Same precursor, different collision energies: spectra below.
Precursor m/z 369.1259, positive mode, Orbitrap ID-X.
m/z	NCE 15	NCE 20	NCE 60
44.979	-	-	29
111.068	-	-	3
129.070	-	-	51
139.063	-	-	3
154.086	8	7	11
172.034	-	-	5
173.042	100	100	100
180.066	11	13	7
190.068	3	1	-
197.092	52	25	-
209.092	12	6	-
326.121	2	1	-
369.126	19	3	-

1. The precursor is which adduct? [M+H]+
2. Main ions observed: 209.092 C10H13N2O3+; 197.092 C9H13N2O3+; 180.066 C9H10NO3+; 173.042 C11H9S+; 154.086 C8H12NO2+
3. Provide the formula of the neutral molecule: C20H20N2O3S
4. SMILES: COc1cc(NC(=O)NCc2ccccc2-c2ccsc2)cc(OC)c1
